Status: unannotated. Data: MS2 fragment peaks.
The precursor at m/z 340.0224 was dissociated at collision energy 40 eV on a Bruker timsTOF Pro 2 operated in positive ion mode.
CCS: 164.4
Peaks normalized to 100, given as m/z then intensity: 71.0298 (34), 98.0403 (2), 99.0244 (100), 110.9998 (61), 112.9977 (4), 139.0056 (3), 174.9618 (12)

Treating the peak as [M+H]+ leaves a neutral of 340.0224 - 1.0073 = 339.0151 Da.
formula_candidates=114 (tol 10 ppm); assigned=C12H12ClF2NO4S; error=+2.2 ppm; rdbe=6
Reading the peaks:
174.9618 C6H4ClO2S+, loss of C6H9F2NO2
110.9998 C6H4Cl+, loss of C6H9F2NO4S
99.0244 C5H4FO+, loss of C7H9ClFNO3S
71.0298 C4H4F+, loss of C8H9ClFNO4S
Fragment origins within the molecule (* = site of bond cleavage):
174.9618 *S(=O)(=O)c1cccc(Cl)c1
110.9998 *c1cccc(Cl)c1
What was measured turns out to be O=C(O)C1CN(S(=O)(=O)c2cccc(Cl)c2)CCC1(F)F, i.e. C12H12ClF2NO4S.
